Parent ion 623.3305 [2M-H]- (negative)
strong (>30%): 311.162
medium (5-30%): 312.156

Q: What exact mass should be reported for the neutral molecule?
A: 312.1685
Q: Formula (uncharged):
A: C15H24N2O5
Q: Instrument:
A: Bruker timsTOF Pro 2
Q: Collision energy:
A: 20 eV
Q: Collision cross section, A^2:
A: 245.3
